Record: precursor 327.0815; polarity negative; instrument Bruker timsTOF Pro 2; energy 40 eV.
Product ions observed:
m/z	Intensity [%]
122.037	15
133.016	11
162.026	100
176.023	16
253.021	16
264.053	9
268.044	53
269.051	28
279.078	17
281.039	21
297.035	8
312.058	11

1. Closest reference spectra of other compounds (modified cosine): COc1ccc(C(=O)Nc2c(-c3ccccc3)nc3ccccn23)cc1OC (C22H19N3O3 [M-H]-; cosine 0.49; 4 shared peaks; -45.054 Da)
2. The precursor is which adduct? [M-H]-
3. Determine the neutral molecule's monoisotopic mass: 328.0882
4. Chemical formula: C17H16N2O3S
5. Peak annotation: 312.058 C16H12N2O3S-; 297.035 C15H9N2O3S-; 281.039 C15H9N2O2S-; 268.044 C15H10NO2S-; 162.026 C8H6N2S-; 122.037 C7H6O2-
6. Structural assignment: COc1cc(OC)cc(C(=O)Nc2nc3ccc(C)cc3s2)c1
